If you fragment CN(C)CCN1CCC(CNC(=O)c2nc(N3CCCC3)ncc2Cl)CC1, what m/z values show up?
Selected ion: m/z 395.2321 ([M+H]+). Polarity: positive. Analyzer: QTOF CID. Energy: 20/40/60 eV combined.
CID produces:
strong (>30%): 167.1188 350.1754 395.2330
medium (5-30%): 72.0825 124.1131 182.0489 184.0646
weak (<5%): 209.0599 210.0687 307.1329
CCS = 197.9
